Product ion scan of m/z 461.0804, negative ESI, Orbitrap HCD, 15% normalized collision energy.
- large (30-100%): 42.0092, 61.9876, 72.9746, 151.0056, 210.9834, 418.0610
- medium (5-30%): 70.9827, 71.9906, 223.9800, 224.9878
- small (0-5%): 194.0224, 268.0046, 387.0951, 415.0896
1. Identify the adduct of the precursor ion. [M-H]-
2. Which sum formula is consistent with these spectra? C19H19ClN6O4S
3. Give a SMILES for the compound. COc1ccc(C=NNC(=O)CSc2nnnn2-c2ccc(Cl)cc2)c(OC)c1OC
